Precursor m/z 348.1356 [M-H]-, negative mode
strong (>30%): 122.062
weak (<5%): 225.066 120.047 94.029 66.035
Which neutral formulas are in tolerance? C20H19N3O3 (+0.7 ppm), C10H25FN3O7P (+4.2 ppm), C10H20FN9O2S (-4.6 ppm); 65 CHNOPSFCl formulas within 10 ppm
Predicted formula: C20H19N3O3
Peak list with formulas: 122.062 C7H8NO-; 66.035 C4H4N-
Predicted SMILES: c12c(C(=O)NCC(=O)Nc3cccc4ccccc34)noc1CCCC2
Name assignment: N-(naphthalen-1-yl)-2-[(4,5,6,7-tetrahydro-1,2-benzoxazol-3-yl)formamido]acetamide
Instrument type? Bruker timsTOF Pro 2
Energy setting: 40 eV
CCS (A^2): 193.5
